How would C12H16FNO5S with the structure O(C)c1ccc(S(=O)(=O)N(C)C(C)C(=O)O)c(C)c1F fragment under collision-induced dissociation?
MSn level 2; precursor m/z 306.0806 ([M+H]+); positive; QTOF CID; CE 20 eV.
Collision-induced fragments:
203.0178[100];260.0761[51];139.0558[30];155.0505[13];167.0638[7];205.0126[3];141.0712[3];109.0452[3];262.0681[2];167.0730[2]
